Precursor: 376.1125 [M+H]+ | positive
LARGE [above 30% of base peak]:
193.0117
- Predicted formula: C18H18FN3O3S
- Molecular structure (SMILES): c1(C2CC(OC)CN2C(=O)c2sc3ccc(F)cc3c2C)nnc(C)o1
- MS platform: Orbitrap ID-X
- Energy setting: NCE 30
